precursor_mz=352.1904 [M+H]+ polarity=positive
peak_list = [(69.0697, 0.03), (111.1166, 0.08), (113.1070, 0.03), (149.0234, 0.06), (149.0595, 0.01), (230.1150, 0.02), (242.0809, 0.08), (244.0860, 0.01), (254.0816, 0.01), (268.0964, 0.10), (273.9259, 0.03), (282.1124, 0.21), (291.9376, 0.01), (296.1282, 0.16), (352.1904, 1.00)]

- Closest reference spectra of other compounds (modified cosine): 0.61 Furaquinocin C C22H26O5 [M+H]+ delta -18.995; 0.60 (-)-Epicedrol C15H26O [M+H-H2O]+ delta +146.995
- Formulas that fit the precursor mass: C12H23F2N7O3 (+0.2 ppm), C22H25NO3 (-0.9 ppm), C17H26ClN5O (+1.5 ppm); 20 CHNOPSFCl formulas within 5 ppm
- Molecular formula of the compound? C22H25NO3
- What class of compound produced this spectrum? Benzenoids > Tetralins
- Resolved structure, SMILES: c12ccc(NC(=O)c3ccc(C(=O)O)cc3)cc1C(C)(C)CCC2(C)C
- Exam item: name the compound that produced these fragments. Tamibarotene
- Which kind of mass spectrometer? Orbitrap ID-X
- Which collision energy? 20% (normalized)
